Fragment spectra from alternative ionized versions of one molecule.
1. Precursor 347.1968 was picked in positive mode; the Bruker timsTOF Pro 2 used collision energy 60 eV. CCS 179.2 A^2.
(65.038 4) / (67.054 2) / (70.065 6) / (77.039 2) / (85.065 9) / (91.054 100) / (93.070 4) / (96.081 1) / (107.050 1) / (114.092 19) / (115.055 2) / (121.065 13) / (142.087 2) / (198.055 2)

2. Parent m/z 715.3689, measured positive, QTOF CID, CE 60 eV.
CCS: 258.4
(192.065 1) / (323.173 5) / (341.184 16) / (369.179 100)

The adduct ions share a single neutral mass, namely 346.1895 from 347.1968 as [M+H]+; 346.1898 from 715.3689 as [2M+Na]+.
- Best-fit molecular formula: C19H26N2O4
- MS2 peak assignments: from the [2M+Na]+ precursor, 369.179 C19H26N2NaO4+; 341.184 C18H26N2NaO3+; 323.173 C18H24N2NaO2+
- What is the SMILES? COc1ccccc1CN(C(=O)CN1CCCCC(O)C1=O)C1CC1
